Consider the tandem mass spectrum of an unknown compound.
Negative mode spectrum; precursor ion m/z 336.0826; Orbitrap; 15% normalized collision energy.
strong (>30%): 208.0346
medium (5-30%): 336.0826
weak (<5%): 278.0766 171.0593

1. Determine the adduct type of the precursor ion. [M-H]-
2. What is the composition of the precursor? C15H15FN3O3S-
3. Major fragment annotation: 278.0766 C13H13FN3OS-; 208.0346 C9H7FN3S-
4. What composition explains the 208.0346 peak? C9H7FN3S-
5. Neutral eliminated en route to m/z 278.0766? C2H2O2
6. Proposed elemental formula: C15H16FN3O3S
7. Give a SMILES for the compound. O=C(O)CSc1nnc(-c2ccc(F)cc2)n1CC1CCCO1
